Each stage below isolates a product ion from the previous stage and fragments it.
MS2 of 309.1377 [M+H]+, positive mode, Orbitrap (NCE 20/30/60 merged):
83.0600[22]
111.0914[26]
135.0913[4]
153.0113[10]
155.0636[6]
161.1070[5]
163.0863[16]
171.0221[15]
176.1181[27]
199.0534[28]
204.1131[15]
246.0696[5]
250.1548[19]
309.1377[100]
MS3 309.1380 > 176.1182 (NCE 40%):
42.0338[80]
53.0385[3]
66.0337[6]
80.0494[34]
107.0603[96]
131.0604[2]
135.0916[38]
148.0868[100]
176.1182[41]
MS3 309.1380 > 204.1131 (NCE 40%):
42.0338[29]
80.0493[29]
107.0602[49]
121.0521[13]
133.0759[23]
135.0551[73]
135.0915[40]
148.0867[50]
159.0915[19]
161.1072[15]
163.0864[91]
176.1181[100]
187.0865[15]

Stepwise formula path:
C14H21N4O2S+ -(C4H7NO2S)-> C10H14N3+
C14H21N4O2S+ -(C3H7NOS)-> C11H14N3O+
What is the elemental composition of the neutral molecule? C14H20N4O2S. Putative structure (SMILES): CCOC(=O)C1=C(C)NC(=S)NC1c1cn(CC)nc1C.
